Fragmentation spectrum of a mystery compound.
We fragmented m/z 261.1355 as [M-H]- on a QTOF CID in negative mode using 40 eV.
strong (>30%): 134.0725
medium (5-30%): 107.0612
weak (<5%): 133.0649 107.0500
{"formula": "C13H18N4O2", "smiles": "O=C(NCC1(CO)CC1)Nc1cnc(C2CC2)nc1", "name": "1-(2-cyclopropylpyrimidin-5-yl)-3-{[1-(hydroxymethyl)cyclopropyl]methyl}urea"}
